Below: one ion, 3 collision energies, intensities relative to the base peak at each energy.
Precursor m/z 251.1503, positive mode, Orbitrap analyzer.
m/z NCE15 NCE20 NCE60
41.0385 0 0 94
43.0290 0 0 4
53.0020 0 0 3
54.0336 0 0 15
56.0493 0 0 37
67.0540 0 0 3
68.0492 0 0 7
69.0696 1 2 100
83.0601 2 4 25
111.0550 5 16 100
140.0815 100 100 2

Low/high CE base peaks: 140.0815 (C6H10N3O+) / 111.0550 (C5H7N2O+).
Adduct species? [M+H]+
What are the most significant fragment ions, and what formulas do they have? 140.0815 C6H10N3O+; 111.0550 C5H7N2O+; 83.0601 C4H7N2+; 69.0696 C5H9+; 56.0493 C3H6N+; 54.0336 C3H4N+; 41.0385 C3H5+
What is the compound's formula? C12H18N4O2
Structure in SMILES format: O=C(NCc1nc(C2CC2)no1)NC1CCCC1
